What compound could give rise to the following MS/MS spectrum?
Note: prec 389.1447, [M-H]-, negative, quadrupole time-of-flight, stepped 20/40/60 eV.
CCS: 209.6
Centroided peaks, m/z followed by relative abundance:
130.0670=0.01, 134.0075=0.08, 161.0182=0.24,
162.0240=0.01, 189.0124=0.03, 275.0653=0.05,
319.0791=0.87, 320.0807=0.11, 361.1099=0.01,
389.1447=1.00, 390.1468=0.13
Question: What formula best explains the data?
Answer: C22H22N4OS
Question: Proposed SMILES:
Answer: c1ccc2c(c1)c(C(=O)Nc1nc3ccc(CN(C)C4CC4)cc3s1)cn2C
